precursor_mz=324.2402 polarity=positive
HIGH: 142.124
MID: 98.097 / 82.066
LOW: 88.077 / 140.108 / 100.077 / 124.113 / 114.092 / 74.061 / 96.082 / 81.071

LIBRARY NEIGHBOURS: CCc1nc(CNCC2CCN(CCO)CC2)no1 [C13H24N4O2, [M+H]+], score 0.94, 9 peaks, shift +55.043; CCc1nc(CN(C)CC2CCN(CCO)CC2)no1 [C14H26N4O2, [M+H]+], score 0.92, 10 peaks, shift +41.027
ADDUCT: [M+H]+
CANDIDATE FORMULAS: C13H30FN5O3 (-1.1 ppm), C16H29N5O2 (+2.5 ppm), C11H30ClN9 (+5.1 ppm), C15H33NO6 (+6.6 ppm), C21H29N3 (-10.0 ppm); 9 CHNOPSFCl formulas within 10 ppm
FORMULA: C16H29N5O2
SMILES: Cc1n[nH]c(C)c1NC(=O)CN(C)CC1CCN(CCO)CC1
INSTRUMENT: Bruker timsTOF Pro 2
COLLISION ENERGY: 60 eV
CCS: 178.0
